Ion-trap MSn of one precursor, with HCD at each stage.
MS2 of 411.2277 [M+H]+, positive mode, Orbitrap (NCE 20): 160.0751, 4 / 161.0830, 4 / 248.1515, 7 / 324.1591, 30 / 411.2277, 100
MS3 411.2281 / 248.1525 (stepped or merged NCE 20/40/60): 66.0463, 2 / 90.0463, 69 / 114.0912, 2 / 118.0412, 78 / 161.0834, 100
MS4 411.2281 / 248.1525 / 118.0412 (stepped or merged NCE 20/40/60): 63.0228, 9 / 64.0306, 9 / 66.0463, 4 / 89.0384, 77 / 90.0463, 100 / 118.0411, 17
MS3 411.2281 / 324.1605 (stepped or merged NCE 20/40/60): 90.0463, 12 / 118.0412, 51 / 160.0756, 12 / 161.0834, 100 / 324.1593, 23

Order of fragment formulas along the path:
C24H31N2O4+, minus C10H11O2 gives C14H20N2O2+, minus C6H14N2O gives C8H6O+
C24H31N2O4+, minus C4H9NO gives C20H22NO3+
Question: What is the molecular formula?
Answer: C24H30N2O4
Question: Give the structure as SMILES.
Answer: CC1(C)Cc2cccc(OCc3ccc(C(=O)NCCN4CCOCC4)cc3)c2O1
